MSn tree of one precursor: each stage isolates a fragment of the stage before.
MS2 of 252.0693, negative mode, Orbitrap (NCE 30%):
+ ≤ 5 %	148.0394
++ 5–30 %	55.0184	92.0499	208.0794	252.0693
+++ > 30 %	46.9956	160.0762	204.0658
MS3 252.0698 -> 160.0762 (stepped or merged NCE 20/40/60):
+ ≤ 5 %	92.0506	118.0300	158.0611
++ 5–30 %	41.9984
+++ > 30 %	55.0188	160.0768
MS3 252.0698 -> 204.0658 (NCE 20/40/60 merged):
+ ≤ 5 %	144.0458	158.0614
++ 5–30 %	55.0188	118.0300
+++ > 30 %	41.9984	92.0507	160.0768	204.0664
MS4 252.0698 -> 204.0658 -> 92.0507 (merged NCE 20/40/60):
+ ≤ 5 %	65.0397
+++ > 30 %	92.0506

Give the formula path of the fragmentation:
C12H14NO3S- -(C2H4O2S)-> C10H10NO-
C12H14NO3S- -(CH4S)-> C11H10NO3- -(C5H4O3)-> C6H6N-
Adduct	[M-H]-
Formula	C12H15NO3S
Smiles	CSCC(C)C(=O)Nc1ccc(C(=O)O)cc1
